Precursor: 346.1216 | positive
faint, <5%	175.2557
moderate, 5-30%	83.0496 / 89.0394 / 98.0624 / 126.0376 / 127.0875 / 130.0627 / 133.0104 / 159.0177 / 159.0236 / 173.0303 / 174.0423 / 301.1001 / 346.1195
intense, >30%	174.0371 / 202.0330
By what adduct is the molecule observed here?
[M+H]+
Possible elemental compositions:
C17H19N3O3S (-1.1 ppm), C10H22ClFN5O3P (+3.0 ppm), C13H19N3O8 (-8.4 ppm), C12H25ClFN3OS2 (+9.2 ppm); 75 CHNOPSFCl formulas within 10 ppm
Which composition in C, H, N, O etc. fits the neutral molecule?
C17H19N3O3S
Peak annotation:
202.0330 C11H8NOS+; 174.0423 C9H6N2O2+; 174.0371 C10H8NS+
Precursor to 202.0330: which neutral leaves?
C6H12N2O2
Double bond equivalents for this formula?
10
Report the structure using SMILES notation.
Cc1nc(-c2cccc(C(=O)N3CCCC(O)(C(N)=O)C3)c2)cs1
Which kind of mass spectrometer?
Bruker timsTOF Pro 2
Collision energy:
stepped 20/40/60 eV
Collision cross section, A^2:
183.8
